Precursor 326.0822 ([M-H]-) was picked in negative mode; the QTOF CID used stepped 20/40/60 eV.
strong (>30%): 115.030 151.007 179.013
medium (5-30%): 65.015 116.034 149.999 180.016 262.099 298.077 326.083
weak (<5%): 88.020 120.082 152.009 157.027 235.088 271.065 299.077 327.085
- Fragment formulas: 179.013 C7H4ClN4-
- Note: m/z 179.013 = C7H4ClN4-
- Determine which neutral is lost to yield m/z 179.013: C9H9NO
- Elemental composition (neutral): C16H14ClN5O
- Detected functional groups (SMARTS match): amide, benzene ring, aryl chloride
- Proposed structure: Cc1cc(C)cc(NC(=O)c2ccc(-n3cnnn3)cc2Cl)c1
